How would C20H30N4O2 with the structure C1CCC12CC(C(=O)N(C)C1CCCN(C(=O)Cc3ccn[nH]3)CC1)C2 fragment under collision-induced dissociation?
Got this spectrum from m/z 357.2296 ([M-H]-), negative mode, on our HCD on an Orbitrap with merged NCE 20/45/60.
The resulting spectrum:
# Mass RelativeIntensity
41.9980 4
67.0295 18
81.0452 14
107.0245 52
124.0510 10
124.0761 5
125.0350 6
152.1073 46
204.1134 4
235.1558 3
261.1459 3
357.2293 100
